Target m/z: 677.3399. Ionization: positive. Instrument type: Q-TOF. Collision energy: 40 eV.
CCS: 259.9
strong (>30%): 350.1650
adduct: [2M+Na]+
formula: C19H22FN3O
